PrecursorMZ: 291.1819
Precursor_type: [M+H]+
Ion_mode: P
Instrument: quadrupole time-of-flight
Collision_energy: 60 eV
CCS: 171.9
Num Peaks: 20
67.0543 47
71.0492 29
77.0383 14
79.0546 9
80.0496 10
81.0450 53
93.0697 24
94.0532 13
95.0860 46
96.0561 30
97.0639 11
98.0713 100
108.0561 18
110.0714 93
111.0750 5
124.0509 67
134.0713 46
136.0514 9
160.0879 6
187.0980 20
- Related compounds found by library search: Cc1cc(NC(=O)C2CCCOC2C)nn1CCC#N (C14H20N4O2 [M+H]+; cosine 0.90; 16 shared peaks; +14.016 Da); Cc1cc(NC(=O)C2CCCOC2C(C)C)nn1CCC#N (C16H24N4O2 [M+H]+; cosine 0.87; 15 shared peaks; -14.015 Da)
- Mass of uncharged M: 290.1743
- Elemental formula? C15H22N4O2
- Identify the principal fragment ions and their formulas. 124.0509 C5H6N3O+, 110.0714 C5H8N3+, 98.0713 C4H8N3+
- Structure, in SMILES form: CCC1OCCCC1C(=O)Nc1cc(C)n(CCC#N)n1
- Exam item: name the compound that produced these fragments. N-[1-(2-cyanoethyl)-5-methyl-1H-pyrazol-3-yl]-2-ethyloxane-3-carboxamide
